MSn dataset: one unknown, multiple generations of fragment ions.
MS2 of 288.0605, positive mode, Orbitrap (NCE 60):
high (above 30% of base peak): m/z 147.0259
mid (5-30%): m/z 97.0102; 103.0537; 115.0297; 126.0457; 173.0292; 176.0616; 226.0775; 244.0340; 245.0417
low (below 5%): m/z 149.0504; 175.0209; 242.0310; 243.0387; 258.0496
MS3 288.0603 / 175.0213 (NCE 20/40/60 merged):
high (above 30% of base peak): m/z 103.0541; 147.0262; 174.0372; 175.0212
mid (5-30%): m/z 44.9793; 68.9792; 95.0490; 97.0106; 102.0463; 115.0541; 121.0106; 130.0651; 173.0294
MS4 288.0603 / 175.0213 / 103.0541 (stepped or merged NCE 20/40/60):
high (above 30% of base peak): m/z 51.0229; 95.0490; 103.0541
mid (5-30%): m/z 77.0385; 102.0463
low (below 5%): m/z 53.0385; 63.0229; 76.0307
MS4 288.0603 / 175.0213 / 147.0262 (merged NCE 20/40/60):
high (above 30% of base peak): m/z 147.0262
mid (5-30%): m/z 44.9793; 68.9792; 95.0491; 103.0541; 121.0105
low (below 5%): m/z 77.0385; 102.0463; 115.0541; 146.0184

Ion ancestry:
C14H11FN3OS+, minus C4H4FN3 gives C10H7OS+, minus CO gives C9H7S+
{"adduct": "[M+H-H2O]+", "formula": "C14H12FN3O2S", "smiles": "OC(CNc1ncc(F)cn1)(c1ccoc1)c1cccs1"}
